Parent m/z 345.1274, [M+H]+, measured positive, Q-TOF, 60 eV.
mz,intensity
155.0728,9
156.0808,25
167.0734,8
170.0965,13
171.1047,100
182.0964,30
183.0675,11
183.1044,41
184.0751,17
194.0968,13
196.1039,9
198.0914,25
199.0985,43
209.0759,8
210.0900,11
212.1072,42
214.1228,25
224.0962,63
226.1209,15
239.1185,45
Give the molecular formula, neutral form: C18H20N2O3S
Molecular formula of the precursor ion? C18H21N2O3S+
Which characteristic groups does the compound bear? amide; methoxy; benzene ring; pyridine
Compound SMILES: COc1ccc2nc(C3CC3)cc(C(=O)N3CC[S+]([O-])CC3)c2c1
